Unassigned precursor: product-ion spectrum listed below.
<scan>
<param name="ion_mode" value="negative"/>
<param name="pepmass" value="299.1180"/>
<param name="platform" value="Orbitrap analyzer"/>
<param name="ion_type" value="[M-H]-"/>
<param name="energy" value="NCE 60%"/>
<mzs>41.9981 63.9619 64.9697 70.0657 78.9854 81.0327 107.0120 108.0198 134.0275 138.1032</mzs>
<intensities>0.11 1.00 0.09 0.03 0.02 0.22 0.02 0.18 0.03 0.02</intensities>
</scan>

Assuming [M-H]-, subtracting the adduct gives 299.1180 + 1.0073 = 300.1253 Da for the neutral.
Filtering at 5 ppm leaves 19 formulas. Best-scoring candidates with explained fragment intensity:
C12H20N4O3S -1.1 ppm, 100%
C11H24O7S +3.3 ppm, 64%
C9H21FN4O4S -4.9 ppm, 88%
The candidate C12H20N4O3S wins on explained fragment intensity; error -1.1 ppm, RDBE 5.
Sub-formulas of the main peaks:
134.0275 C4H8NO2S-, loss of C8H11N3O
108.0198 C4H2N3O-, loss of C8H17NO2S
81.0327 C3H3N3-, loss of C9H16NO3S
70.0657 C4H8N-, loss of C8H11N3O3S
64.9697 HO2S-, loss of C12H18N4O
63.9619 O2S-, loss of C12H19N4O
41.9981 CNO-, loss of C11H19N3O2S; cyanate
The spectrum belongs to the C12H20N4O3S compound CC(C)(C)n1cc(NC(=O)N2CCS(=O)(=O)CC2)cn1.
